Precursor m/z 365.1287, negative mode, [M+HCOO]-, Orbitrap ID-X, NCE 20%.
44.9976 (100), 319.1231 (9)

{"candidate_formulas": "C15H20N4O2S (-0.6 ppm), C10H21ClN8S (+2.0 ppm), C10H20F4N4OS (+3.4 ppm), C12H21FN4O3S (-4.2 ppm); 24 CHNOPSFCl formulas within 5 ppm", "formula": "C15H20N4O2S", "smiles": "O=C(NCc1cccs1)Nc1cnn(CC2CCCCO2)c1"}
